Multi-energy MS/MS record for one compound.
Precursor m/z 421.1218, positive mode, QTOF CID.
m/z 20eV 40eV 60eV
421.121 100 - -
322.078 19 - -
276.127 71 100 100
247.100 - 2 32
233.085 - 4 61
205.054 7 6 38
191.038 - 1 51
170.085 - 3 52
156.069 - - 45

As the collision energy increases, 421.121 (C18H22ClN6O2S+) gives way to 276.127 (C15H19ClN3+) as the dominant ion.
adduct: [M+H]+
fragments: 322.078 C15H17ClN3OS+, 276.127 C15H19ClN3+, 247.100 C14H16ClN2+, 205.054 C9H9N4S+, 191.038 C8H7N4S+, 156.069 C10H8N2+
formula: C18H21ClN6O2S
smiles: Cn1nncc1S(=O)(=O)N1Cc2cnn(-c3ccccc3Cl)c2CC(C)(C)C1
